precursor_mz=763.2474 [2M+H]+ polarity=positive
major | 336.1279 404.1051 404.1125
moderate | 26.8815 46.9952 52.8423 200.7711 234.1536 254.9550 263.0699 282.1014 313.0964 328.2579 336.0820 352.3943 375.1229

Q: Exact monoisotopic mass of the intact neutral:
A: 381.1188
Q: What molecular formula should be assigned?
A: C19H18F3NO4
Q: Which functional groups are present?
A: carboxylic acid, amide, benzene ring, trifluoromethyl
Q: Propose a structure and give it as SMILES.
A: CC(C(=O)O)c1cccc(NC(=O)Cc2cccc(OCC(F)(F)F)c2)c1
Q: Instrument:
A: Bruker timsTOF Pro 2
Q: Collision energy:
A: 40 eV
Q: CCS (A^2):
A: 249.8
